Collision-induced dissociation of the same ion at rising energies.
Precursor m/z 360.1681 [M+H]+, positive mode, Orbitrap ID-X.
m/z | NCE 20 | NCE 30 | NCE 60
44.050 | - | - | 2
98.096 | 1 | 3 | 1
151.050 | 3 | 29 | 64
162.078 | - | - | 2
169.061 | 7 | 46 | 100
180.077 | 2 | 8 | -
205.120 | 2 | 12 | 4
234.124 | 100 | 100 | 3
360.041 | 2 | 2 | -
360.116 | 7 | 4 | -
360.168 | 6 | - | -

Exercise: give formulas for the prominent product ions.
234.124 C12H16N3O2+; 151.050 C7H7N2O2+
What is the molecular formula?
C17H21N5O4
Molecular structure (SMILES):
COc1cncc(OC2CCCN(C(=O)c3cc4n(n3)CCCO4)C2)n1
